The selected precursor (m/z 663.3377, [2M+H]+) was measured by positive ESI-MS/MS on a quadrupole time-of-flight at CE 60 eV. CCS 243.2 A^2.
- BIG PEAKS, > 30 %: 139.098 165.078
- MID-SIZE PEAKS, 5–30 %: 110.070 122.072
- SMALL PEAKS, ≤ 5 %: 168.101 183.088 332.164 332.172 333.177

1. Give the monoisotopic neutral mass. 331.1644
2. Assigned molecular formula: C16H21N5O3
3. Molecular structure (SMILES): c1ccccc1OCC(O)CNC(=O)NCc1nnc2n1CCC2
